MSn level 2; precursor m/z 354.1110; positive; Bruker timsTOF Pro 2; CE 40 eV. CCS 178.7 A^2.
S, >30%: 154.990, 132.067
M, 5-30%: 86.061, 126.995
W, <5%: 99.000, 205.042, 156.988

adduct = [M+H]+
candidate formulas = C14H21ClFNO6 (-1.2 ppm), C17H20ClNO5 (+2.0 ppm), C11H15F4N7S (-2.4 ppm), C11H22ClF2NO7 (-4.4 ppm), C12H21Cl2N5O3 (+4.5 ppm); 89 CHNOPSFCl formulas within 10 ppm
formula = C17H20ClNO5
fragments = 154.990 C7H4ClO2+; 132.067 C5H10NO3+; 86.061 C4H8NO+
smiles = O=C(O)C1CN(C(=O)c2cc(Cl)ccc2OC2CCCC2)CCO1
